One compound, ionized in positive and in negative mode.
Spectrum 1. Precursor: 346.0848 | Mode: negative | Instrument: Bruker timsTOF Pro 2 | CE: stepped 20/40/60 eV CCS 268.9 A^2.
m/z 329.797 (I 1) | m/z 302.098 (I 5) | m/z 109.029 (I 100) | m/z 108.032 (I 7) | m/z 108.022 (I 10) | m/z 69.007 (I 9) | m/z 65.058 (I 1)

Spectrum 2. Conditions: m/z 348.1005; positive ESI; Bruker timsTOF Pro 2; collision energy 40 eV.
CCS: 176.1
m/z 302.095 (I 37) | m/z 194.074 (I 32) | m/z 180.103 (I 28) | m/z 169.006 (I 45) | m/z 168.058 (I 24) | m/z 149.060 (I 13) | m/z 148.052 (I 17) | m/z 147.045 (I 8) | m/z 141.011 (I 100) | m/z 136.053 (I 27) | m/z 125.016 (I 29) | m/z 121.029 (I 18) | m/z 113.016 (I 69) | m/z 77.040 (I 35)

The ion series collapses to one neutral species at 347.0921 from 346.0848 as [M-H]-, 347.0932 from 348.1005 as [M+H]+.
- Molecular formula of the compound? C18H18ClNO4
- Label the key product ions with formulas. from the [M-H]- precursor, 302.098 C17H17ClNO2-; 109.029 C6H5O2-
- Resolved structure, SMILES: CN(CC1COc2ccccc2O1)C(C(=O)O)c1cccc(Cl)c1
